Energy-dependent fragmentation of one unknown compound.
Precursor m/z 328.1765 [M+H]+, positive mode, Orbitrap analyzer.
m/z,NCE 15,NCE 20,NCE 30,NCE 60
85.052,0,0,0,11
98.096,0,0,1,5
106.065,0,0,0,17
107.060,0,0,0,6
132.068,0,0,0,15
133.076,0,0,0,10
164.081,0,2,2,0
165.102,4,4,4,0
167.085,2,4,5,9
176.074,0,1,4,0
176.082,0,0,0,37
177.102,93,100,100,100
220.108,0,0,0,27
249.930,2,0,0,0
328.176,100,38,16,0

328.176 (C17H22N5O2+) is most intense at low collision energy but is overtaken by 177.102 (C10H13N2O+) at high collision energy.
- Annotate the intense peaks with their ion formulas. 220.108 C11H14N3O2+, 177.102 C10H13N2O+, 176.082 C9H10N3O+, 133.076 C8H9N2+, 132.068 C8H8N2+
- Formula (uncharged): C17H21N5O2
- What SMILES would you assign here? Cc1ncnc(C(=O)NCc2ccc(N3CCOCC3)nc2)c1C
